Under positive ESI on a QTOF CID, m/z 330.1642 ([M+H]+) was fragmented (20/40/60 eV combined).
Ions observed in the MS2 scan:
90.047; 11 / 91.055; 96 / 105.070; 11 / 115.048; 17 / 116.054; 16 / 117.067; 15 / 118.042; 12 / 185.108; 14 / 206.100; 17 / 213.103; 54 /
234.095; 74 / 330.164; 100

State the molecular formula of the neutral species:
C18H23N3OS
Known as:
4-{4-[(3,5-dimethyl-1H-pyrazol-1-yl)methyl]benzoyl}-1,4-thiazepane
Top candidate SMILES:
Cc1cc(C)n(Cc2ccc(C(=O)N3CCCSCC3)cc2)n1
